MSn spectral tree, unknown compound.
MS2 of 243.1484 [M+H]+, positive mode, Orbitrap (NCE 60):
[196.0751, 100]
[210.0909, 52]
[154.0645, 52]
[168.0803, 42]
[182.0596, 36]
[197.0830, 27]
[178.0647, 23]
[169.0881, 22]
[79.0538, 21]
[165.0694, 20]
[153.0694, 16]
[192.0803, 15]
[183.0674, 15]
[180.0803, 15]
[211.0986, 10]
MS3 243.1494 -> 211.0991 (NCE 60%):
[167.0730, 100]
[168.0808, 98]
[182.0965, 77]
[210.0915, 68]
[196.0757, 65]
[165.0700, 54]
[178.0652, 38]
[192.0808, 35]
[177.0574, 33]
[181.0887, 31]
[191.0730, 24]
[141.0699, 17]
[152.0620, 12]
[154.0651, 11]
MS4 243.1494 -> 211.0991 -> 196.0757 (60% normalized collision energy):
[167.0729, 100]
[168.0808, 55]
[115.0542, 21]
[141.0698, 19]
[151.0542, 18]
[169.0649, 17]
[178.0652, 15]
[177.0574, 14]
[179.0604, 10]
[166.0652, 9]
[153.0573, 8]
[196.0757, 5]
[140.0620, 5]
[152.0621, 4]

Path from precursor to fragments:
C15H19N2O+ -(CH6N)-> C14H13NO+ -(CH3)-> C13H10NO+
Empirical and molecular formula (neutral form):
C15H18N2O
Class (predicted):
Quinolones and derivatives
Biosynthetic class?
Alkaloids; Pseudoalkaloids; Terpenoid alkaloids
Name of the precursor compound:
Huperzine A
Write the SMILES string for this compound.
CC=C1C2C=C(C)CC1(N)c1ccc(=O)[nH]c1C2
